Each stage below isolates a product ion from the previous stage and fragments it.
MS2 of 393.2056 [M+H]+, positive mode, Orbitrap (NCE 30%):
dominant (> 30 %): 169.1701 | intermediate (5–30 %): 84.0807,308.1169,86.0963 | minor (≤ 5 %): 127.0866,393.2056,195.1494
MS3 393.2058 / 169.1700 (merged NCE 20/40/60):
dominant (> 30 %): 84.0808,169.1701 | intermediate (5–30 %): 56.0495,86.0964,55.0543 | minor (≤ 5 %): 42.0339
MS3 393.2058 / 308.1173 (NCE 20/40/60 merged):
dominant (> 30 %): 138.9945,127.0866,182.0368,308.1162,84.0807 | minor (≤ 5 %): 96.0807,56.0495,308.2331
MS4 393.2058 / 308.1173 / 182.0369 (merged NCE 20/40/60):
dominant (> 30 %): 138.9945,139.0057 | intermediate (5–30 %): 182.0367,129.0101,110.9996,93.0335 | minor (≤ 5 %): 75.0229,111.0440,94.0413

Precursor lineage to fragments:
C20H30ClN4O2+, minus C10H9ClN2O2 gives C10H21N2+
C20H30ClN4O2+, minus C5H11N gives C15H19ClN3O2+, minus C6H10N2O gives C9H9ClNO+
State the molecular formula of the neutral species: C20H29ClN4O2. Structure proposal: O=C(NCCNC(=O)N1CCCC1CN1CCCCC1)c1ccccc1Cl.
